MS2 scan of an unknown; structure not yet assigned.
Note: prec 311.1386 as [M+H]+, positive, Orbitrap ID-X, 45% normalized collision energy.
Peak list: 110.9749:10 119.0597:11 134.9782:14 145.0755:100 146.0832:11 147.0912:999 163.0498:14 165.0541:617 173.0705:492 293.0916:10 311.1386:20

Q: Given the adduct [M+H]+, what is the neutral mass? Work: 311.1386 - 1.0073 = 310.1313 Da.
A 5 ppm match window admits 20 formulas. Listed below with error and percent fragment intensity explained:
C8H16F2N8O3 -0.1 ppm, 97%
C16H20F2N2S -0.7 ppm, 77%
C18H18N2O3 -1.4 ppm, 98%
C13H19ClN6O +1.4 ppm, 71%
Fragment-based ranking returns C18H18N2O3; error = -1.4 ppm, RDBE = 11.
Explained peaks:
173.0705 C10H9N2O+, loss of C8H10O2
165.0541 C9H9O3+, loss of C9H10N2
147.0912 C9H11N2+, loss of C9H8O3
145.0755 C9H9N2+, loss of C9H10O3
Bond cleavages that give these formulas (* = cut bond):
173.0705 *C(=O)Cc1nc2ccccc2n1C
165.0541 *C(=O)c1cc(CC)c(O)cc1O
147.0912 *Cc1nc2ccccc2n1C
145.0755 *Cc1nc2ccccc2n1C
Record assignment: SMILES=c12ccccc1n(C)c(CC(=O)c1cc(CC)c(O)cc1O)n2; formula=C18H18N2O3
Name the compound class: Organic oxygen compounds > Organooxygen compounds
